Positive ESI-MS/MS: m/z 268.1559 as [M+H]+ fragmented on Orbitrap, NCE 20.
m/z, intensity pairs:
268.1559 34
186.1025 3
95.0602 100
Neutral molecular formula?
C15H17N5
Which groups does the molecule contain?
aniline nitrogen, benzene ring, imidazole, pyrazole
Identify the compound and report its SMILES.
Cc1ccnn1-c1ccccc1NCc1nccn1C
